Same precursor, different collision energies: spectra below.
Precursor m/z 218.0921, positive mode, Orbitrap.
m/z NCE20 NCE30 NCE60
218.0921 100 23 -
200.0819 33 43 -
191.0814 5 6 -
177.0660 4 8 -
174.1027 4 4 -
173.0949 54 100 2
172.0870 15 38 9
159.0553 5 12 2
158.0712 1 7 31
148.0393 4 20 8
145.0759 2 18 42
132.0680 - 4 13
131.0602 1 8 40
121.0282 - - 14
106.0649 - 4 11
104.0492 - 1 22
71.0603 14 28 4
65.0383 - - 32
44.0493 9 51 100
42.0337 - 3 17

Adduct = [M+H]+
Fragments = 200.0819 C11H10N3O+, 173.0949 C10H11N3+, 172.0870 C10H10N3+, 158.0712 C9H8N3+, 121.0282 C7H5O2+, 104.0492 C7H6N+
Formula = C11H11N3O2
Smiles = Cn1cc(Nc2cccc(C(=O)O)c2)cn1
